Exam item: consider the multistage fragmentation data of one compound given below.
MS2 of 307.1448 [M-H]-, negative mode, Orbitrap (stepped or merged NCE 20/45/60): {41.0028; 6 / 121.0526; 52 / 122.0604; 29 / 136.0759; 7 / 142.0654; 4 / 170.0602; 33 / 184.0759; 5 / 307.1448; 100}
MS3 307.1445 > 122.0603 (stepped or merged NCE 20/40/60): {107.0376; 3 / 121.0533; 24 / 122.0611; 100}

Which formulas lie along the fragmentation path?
C19H19N2O2- -(C12H11NO)-> C7H8NO-
Formula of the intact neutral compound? C19H20N2O2. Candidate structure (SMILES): c1ccc(CCC(=O)Nc2cc(C)ccc2OC)c2cc[nH]c12. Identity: 3-(1H-INDOL-4-YL)-N-(2-METHOXY-5-METHYLPHENYL)PROPANAMIDE.
